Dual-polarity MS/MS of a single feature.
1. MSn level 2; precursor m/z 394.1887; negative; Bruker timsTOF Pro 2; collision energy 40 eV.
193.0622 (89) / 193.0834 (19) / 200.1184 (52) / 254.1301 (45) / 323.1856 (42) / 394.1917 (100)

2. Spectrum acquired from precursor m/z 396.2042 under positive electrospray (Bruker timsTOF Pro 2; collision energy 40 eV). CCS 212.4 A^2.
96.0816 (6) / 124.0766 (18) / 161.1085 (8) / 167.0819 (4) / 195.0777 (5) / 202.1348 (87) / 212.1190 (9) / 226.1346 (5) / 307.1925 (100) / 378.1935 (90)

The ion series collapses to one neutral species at 395.1960 from 394.1887 as [M-H]-; 395.1969 from 396.2042 as [M+H]+.
Question: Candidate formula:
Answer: C21H25N5O3
Question: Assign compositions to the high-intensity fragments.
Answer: from the [M-H]- precursor, 323.1856 C19H23N4O-; 254.1301 C15H16N3O-; 200.1184 C12H14N3-; 193.0622 C9H9N2O3-
Question: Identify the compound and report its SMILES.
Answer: Cc1cc(C)cc(-n2nc(NC(=O)C3CCC4(CC3)NC(=O)NC4=O)cc2C)c1
